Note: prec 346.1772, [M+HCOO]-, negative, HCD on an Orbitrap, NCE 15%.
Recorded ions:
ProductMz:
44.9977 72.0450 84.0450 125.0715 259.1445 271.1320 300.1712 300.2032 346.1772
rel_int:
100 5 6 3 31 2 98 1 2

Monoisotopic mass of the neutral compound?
301.1790
Which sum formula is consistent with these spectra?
C17H23N3O2
What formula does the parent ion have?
C18H24N3O4-
Fragment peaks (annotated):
300.1712 C17H22N3O2-; 84.0450 C4H6NO-; 72.0450 C3H6NO-
Degrees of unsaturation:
8
Identify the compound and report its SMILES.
CCc1onc(C)c1NC(=O)NC(C)c1cc(C)cc(C)c1
